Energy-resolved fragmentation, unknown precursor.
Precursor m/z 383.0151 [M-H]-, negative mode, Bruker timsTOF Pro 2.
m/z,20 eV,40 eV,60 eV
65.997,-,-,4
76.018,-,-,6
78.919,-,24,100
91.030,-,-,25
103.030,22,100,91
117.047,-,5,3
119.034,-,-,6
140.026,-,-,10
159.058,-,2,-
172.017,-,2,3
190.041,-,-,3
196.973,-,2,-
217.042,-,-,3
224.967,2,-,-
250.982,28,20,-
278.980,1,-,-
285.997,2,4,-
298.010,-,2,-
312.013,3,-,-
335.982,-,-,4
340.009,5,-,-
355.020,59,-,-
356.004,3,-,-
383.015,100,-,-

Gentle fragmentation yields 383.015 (C17H12BrN4O2-) as the main ion, while stronger fragmentation makes 78.919 (Br-) the main ion.
fragments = 355.020 C16H12BrN4O-; 250.982 C10H8BrN2O-; 103.030 C6H3N2-; 91.030 C5H3N2-; 78.919 Br-
formula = C17H13BrN4O2
smiles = N#Cc1ccc(C(=O)N2CCNC(=O)C2c2ccc(Br)cc2)nc1
name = 6-[2-(4-bromophenyl)-3-oxopiperazine-1-carbonyl]pyridine-3-carbonitrile
